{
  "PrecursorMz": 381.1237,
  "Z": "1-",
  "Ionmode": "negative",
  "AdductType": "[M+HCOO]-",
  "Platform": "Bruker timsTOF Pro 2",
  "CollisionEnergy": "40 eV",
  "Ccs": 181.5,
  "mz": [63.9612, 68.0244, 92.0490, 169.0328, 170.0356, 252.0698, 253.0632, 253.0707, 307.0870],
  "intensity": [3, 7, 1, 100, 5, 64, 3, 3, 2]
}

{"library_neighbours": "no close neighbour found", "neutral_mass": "336.1256", "candidate_formulas": "C15H20N4O3S (-0.3 ppm), C9H21N8O2PS (+2.7 ppm), C13H25ClF3O2P (+6.6 ppm), C13H17FN8S (-7.7 ppm); 64 CHNOPSFCl formulas within 10 ppm", "formula": "C15H20N4O3S", "rdbe": "8", "smiles": "CCc1cccc(S(=O)(=O)N2CCC(O)(Cn3ccnn3)C2)c1", "name": "1-(3-ethylbenzenesulfonyl)-3-[(1H-1,2,3-triazol-1-yl)methyl]pyrrolidin-3-ol"}
